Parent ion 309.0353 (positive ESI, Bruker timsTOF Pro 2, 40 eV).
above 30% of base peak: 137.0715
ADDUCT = [M+H]+
FORMULA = C12H13BrN4O
PRECURSOR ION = C12H14BrN4O+
SMILES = Brc1ccnc(NCc2cc3n(n2)CCCO3)c1
